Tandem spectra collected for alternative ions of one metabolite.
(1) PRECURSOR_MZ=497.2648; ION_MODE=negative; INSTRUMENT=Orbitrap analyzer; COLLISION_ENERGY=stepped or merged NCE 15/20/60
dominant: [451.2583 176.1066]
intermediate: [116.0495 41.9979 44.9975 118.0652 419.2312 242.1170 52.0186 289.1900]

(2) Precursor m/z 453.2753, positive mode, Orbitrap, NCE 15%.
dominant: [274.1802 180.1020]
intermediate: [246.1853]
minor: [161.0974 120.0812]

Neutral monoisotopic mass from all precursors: 452.2666 from 497.2648 as [M+HCOO]-, 452.2680 from 453.2753 as [M+H]+.
Question: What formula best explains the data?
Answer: C27H36N2O4
Question: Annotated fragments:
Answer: from the [M+H]+ precursor, 274.1802 C17H24NO2+, 246.1853 C16H24NO+, 180.1020 C10H14NO2+
Question: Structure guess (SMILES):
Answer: c1ccc(CC(NC(=O)C(CC(C)C)NC(=O)c2ccc(C(C)(C)C)cc2)C(=O)OC)cc1
